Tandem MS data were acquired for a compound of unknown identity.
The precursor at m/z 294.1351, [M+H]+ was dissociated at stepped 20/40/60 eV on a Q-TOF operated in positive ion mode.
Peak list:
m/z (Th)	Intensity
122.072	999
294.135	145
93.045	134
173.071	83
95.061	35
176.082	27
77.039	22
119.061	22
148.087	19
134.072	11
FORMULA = C16H15N5O
NAME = 5-methyl-2-[3-(3-phenyl-1,2,4-oxadiazol-5-yl)azetidin-1-yl]pyrimidine
SMILES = Cc1cnc(N2CC(c3nc(-c4ccccc4)no3)C2)nc1
